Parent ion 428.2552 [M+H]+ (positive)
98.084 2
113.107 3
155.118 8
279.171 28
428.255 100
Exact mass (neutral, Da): 427.2471. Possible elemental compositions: C17H39ClN5O3P (0.0 ppm), C17H33N9O2S (+0.3 ppm), C24H33N3O4 (+1.9 ppm), C20H37F3NO3P (+3.8 ppm); 33 CHNOPSFCl formulas within 5 ppm. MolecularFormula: C24H33N3O4. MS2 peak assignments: 279.171 C15H23N2O3+, 155.118 C8H15N2O+. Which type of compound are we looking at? Benzenoids > Phenol ethers > Anisoles. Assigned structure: COc1ccccc1OCC(O)CN1CCN(CC(=O)Nc2c(C)cccc2C)CC1. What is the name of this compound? ranolazine. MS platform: Orbitrap ID-X. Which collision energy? 20% (normalized).
